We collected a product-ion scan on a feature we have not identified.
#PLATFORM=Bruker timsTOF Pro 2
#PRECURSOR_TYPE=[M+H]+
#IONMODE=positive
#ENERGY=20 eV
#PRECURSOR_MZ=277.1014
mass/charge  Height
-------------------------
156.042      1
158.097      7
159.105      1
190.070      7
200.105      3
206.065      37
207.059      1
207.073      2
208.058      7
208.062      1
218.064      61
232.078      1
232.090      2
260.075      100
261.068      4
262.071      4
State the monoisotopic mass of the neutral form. 276.0932
Parent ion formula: C14H17N2O2S+
Identify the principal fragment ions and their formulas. 261.068 C13H13N2O2S+; 260.075 C14H14NO2S+; 218.064 C12H12NOS+; 206.065 C11H12NOS+; 190.070 C11H12NS+
Can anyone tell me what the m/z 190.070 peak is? C11H12NS+
What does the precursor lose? H3N (ammonia) to 260.075
What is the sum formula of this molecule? C14H16N2O2S
Degree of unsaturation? 8
Which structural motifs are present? amide, benzene ring, thiazole
Identify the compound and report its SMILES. CCc1sc(=O)n(CCC(N)=O)c1-c1ccccc1
